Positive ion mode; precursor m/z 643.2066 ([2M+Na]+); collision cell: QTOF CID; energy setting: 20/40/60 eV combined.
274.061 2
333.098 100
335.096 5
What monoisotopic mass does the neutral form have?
310.1084
Molecular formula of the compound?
C15H19ClN2O3
